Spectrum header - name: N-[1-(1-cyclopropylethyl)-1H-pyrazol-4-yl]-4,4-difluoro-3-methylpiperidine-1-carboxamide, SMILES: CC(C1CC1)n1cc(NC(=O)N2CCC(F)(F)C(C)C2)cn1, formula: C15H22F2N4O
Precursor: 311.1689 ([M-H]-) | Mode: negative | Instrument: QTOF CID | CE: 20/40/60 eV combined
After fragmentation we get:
# m/z (Th) | Abundance | label
81.033 | 3 | C5H5O-
94.066 | 5 | C6H8N-
107.012 | 4 | C4HN3O-
108.020 | 17 | C4H2N3O-
120.046 | 11 | C7H6NO-
149.072 | 2 | C8H9N2O-
150.103 | 3 | C8H12N3-
176.083 | 14 | C9H10N3O-
198.085 | 2 | 
271.156 | 4 | C15H19N4O-
291.163 | 48 | C15H20FN4O-
311.169 | 100 | C15H21F2N4O-
